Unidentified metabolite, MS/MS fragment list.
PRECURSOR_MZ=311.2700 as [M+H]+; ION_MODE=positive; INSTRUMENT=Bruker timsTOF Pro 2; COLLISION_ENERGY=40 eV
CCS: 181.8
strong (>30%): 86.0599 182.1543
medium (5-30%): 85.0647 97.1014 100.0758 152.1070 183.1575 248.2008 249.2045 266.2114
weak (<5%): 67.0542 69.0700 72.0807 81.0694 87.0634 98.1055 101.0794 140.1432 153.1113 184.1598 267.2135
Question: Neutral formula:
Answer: C18H34N2O2
Question: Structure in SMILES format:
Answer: CN(C)CCN(CC1CCCCC1)C(=O)CC1(O)CCCC1
